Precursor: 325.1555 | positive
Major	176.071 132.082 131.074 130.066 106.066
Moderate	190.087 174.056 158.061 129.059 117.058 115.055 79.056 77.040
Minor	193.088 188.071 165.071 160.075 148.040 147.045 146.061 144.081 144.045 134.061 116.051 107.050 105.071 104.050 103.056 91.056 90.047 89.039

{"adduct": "[M+H]+", "candidate_formulas": "C19H20N2O3 (+2.6 ppm), C18H25ClO3 (-3.1 ppm), C10H25N6O2PS (-4.7 ppm), C13H21N6O2P (+5.7 ppm), C19H23ClF2 (+8.0 ppm); 43 CHNOPSFCl formulas within 10 ppm", "formula": "C19H20N2O3", "precursor_ion": "C19H21N2O3+", "fragments": "190.087 C11H12NO2+, 176.071 C10H10NO2+, 158.061 C10H8NO+, 132.082 C9H10N+, 131.074 C9H9N+, 130.066 C9H8N+, 117.058 C8H7N+, 106.066 C7H8N+", "diagnostic_ions": "77.040 = phenyl", "groups": "ester; amide; methoxy; aniline nitrogen; benzene ring", "smiles": "COC(=O)c1cccc2c1CCCN2Cc1ccc(C(N)=O)cc1", "name": "methyl 1-[(4-carbamoylphenyl)methyl]-1,2,3,4-tetrahydroquinoline-5-carboxylate", "instrument": "Bruker timsTOF Pro 2", "collision_energy": "60 eV", "ccs": "182.6"}
